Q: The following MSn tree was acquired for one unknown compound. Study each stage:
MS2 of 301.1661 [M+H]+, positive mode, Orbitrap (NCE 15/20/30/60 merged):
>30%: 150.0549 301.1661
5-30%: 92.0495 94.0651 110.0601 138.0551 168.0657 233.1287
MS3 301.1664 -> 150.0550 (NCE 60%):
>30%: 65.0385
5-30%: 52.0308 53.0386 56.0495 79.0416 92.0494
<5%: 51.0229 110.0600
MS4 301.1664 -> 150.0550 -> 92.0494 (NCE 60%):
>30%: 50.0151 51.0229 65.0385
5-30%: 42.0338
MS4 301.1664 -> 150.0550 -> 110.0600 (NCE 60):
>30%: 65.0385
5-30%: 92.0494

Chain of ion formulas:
C16H21N4O2+ -(C8H13N3)-> C8H8NO2+ -(C2H2O2)-> C6H6N+
C16H21N4O2+ -(C8H13N3)-> C8H8NO2+ -(C2O)-> C6H8NO+
formula	C16H20N4O2
smiles	COc1nc(C)ccc1C(=O)N1CCC(n2ccnc2)CC1
